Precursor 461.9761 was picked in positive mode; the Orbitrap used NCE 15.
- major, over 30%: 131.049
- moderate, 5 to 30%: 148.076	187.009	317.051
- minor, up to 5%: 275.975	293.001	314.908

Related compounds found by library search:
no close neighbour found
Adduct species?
[M+H]+
What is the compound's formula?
C18H15Cl4N3OS
Can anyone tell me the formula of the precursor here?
C18H16Cl4N3OS+
Major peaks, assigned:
275.975 C11H9Cl3NO+; 187.009 C7H8ClN2S+; 148.076 C9H10NO+; 131.049 C9H7O+
Structure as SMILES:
O=C(C=Cc1ccccc1)NC(NC(=S)Nc1ccc(Cl)cc1)C(Cl)(Cl)Cl
